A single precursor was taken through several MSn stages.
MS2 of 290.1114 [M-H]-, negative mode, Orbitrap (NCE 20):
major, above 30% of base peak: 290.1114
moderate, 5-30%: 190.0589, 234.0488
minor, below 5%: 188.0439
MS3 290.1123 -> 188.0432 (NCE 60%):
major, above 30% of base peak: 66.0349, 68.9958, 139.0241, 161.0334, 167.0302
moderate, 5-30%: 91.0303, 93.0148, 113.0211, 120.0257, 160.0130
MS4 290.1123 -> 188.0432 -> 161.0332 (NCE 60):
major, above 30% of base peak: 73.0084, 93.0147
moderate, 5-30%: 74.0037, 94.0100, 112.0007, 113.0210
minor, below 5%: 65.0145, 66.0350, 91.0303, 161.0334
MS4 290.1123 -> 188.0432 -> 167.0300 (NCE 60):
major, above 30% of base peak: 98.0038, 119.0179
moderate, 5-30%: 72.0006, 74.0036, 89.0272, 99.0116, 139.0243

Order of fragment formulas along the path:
C12H15F3N3O2- -(C5H10O2)-> C7H5F3N3- -(CHN)-> C6H4F3N2-
C12H15F3N3O2- -(C5H10O2)-> C7H5F3N3- -(FH2)-> C7H3F2N3-
Formula:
C12H16F3N3O2
Write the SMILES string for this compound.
CC(C)(C)OC(=O)N1CCc2c(C(F)(F)F)n[nH]c2C1
